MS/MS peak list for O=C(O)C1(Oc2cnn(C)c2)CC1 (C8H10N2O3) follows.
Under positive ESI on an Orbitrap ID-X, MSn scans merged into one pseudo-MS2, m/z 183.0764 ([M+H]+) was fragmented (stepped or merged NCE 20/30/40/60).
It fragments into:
#MZ;I %
183.0765;100
137.0708;26
95.0603;23
109.0759;16
42.0337;15
110.0599;14
99.0551;12
57.0207;10
98.0472;8
68.0493;7
82.0649;6
44.0494;5
111.0551;4
81.0445;4
80.0493;3
96.0442;3
53.0385;2
85.0281;2
97.0394;2
